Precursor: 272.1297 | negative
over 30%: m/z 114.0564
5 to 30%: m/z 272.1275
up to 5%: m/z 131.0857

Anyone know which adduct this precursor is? [M-H]-
Which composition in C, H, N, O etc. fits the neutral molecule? C16H19NO3
Q: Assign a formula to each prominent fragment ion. 114.0564 C5H8NO2-
Structure, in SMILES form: O=C(O)C1CCN(C(=O)Cc2ccc3c(c2)CCC3)C1
MS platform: Bruker timsTOF Pro 2
Which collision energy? stepped 20/40/60 eV
Collision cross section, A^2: 181.3
